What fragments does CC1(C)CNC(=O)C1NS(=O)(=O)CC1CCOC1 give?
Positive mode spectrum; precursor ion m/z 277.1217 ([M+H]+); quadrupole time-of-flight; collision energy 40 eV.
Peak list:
strong (>30%): 83.050 [C5H7O+] 84.082 [C5H10N+] 72.082 [C4H10N+]
medium (5-30%): 149.027 [C5H9O3S+] 141.103 67.055 [C5H7+] 85.066 [C5H9O+] 220.101 [C9H18NO3S+] 113.108 127.087 [C6H11N2O+]
weak (<5%): 111.092 [C6H11N2+] 86.097 [C5H12N+]
